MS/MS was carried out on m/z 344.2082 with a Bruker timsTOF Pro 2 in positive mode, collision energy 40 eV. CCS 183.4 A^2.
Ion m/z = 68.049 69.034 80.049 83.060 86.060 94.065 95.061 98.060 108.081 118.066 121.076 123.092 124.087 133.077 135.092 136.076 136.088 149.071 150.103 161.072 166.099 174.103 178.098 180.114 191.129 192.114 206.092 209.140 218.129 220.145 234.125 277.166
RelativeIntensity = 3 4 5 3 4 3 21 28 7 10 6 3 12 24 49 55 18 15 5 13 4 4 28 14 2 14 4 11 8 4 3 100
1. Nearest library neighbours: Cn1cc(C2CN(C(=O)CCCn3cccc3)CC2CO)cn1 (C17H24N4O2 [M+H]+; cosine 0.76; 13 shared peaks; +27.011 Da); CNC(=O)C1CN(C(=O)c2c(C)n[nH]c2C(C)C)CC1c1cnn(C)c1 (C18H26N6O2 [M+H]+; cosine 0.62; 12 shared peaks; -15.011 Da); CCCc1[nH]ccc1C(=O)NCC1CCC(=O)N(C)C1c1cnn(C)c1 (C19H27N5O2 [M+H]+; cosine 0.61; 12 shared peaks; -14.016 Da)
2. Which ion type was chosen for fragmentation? [M+H]+
3. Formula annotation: C18H25N5O2
4. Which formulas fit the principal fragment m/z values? 277.166 C14H21N4O2+; 178.098 C9H12N3O+; 136.076 C8H10NO+; 135.092 C8H11N2+; 98.060 C5H8NO+
5. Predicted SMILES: CNC(=O)C1CN(C(=O)CCCn2cccc2)CC1c1cnn(C)c1
